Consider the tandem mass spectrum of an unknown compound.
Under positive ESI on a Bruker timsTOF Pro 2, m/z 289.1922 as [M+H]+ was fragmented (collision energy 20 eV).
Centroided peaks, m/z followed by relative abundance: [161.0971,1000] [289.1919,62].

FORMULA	C17H24N2O2
SMILES	CC1(C)Cc2cc(CN3CCC(C(N)=O)CC3)ccc2O1
